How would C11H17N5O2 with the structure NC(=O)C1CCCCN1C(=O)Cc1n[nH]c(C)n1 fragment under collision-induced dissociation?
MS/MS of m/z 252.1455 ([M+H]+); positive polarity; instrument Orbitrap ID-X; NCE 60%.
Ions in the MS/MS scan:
124.0503 7
114.0659 32
96.0553 3
84.0804 100
56.0493 7
42.0337 4
